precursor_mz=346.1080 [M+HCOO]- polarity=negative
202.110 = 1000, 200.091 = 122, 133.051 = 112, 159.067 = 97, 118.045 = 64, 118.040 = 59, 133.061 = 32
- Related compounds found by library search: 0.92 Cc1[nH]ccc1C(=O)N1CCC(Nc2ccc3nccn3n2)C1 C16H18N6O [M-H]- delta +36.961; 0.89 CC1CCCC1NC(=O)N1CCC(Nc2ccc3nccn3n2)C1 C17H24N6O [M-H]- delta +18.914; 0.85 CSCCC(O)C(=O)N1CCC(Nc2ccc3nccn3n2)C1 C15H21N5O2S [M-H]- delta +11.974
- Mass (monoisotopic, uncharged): 301.1110
- Provide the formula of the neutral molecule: C13H15N7S
- Product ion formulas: 202.110 C10H12N5-; 159.067 C8H7N4-; 133.051 C6H5N4-; 118.040 C6H4N3-
- Structure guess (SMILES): c1cn2nc(NC3CCN(Cc4csnn4)C3)ccc2n1
- Which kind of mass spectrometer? Bruker timsTOF Pro 2
- Collision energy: 40 eV
- CCS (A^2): 180.1
